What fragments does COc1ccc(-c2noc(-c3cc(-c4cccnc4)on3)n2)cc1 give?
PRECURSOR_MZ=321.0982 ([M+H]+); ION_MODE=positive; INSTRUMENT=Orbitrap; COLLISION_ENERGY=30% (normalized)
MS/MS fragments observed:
# mass/charge	RA
175.050	1000
147.055	786
106.029	219
278.093	117
149.035	111
235.074	95
78.034	34
198.053	30
